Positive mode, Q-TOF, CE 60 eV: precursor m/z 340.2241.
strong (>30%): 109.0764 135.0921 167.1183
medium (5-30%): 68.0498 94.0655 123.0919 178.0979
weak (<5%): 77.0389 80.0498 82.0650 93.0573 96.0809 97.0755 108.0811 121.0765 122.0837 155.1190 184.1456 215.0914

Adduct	[M+H]+
Neutral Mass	339.2158
Formula	C17H29N3O4
Rdbe	5
Smiles	COCCn1nc(C)c(CNC(=O)C(C)(O)C2CCOCC2)c1C
